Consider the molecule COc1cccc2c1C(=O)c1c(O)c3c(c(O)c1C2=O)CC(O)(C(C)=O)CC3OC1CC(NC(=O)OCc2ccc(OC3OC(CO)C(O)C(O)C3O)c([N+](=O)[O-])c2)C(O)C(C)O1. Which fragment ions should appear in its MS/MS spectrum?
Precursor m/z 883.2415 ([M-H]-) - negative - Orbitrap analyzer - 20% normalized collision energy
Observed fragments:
379.0808	999	C21H15O7-
361.0700	339	C21H13O6-
168.0296	186
526.1699	162	C27H28NO10-
541.1335	54
